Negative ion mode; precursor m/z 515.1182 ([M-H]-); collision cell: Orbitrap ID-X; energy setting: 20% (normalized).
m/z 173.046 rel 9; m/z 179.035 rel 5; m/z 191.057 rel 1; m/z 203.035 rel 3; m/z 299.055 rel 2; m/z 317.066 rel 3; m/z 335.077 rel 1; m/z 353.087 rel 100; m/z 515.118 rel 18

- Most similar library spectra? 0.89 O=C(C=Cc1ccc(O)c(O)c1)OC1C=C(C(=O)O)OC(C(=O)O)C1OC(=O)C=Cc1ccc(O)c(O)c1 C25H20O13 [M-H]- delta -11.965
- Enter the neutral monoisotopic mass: 516.1268
- Possible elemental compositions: C18H33Cl2F3N2O3S2 (-1.4 ppm), C21H28F4O6S2 (-1.7 ppm), C25H24O12 (-2.5 ppm), C16H25N10O4PS2 (+3.0 ppm), C22H18F6N4O4 (+4.4 ppm); 286 CHNOPSFCl formulas within 5 ppm
- Neutral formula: C25H24O12
- Which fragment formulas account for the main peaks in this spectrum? 353.087 C16H17O9-; 203.035 C11H7O4-; 179.035 C9H7O4-; 173.046 C7H9O5-
- Into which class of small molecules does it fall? Organic oxygen compounds > Organooxygen compounds > Alcohols and polyols
- Key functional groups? carboxylic acid; ester; phenol; alcohol; benzene ring
- SMILES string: O=C(C=Cc1ccc(O)c(O)c1)OC1CC(O)(C(=O)O)CC(O)C1OC(=O)C=Cc1ccc(O)c(O)c1
- Has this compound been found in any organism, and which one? Ipomoea batatas, Cynara cardunculus, Coffea canephora and 36 more
